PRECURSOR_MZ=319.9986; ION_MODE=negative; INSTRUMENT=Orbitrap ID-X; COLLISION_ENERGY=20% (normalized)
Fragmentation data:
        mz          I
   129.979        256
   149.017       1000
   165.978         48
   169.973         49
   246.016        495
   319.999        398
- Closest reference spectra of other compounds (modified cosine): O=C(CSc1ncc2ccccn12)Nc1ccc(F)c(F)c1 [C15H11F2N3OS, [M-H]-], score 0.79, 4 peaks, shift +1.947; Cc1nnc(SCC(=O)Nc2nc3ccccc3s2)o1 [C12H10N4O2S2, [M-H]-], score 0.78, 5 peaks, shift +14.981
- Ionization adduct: [M-H]-
- Neutral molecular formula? C13H11N3OS3
- Peak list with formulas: 169.973 C6H4NOS2-; 149.017 C7H5N2S-; 129.979 C4H4NS2-
- Structure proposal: Cc1csc(SCC(=O)Nc2nc3ccccc3s2)n1
